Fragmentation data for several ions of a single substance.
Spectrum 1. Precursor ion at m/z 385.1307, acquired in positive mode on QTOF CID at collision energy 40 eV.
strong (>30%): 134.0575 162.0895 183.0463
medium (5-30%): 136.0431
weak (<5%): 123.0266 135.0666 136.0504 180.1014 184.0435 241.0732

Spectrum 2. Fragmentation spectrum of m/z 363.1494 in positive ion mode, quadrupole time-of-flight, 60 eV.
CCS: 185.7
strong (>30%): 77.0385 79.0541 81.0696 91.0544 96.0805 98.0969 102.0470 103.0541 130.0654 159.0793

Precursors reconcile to 362.1415 from 385.1307 as [M+Na]+, 362.1421 from 363.1494 as [M+H]+.
{"formula": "C17H22N4O3S", "fragments": "from the [M+H]+ precursor, 98.0969 C6H12N+; 96.0805 C6H10N+; 81.0696 C6H9+; 79.0541 C6H7+; 77.0385 C6H5+", "smiles": "CS(=O)(=O)C1CCCCC1NC(=O)Cn1cc(-c2ccccc2)nn1"}
